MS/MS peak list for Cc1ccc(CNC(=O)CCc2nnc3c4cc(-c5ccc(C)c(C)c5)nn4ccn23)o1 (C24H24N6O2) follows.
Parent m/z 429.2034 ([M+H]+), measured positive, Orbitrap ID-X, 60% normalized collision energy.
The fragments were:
67.0538[2] <C5H7+>
95.0487[100] <C6H7O+>
276.1241[32] <C16H14N5+>
290.1397[3] <C17H16N5+>
318.1345[10] <C18H16N5O+>
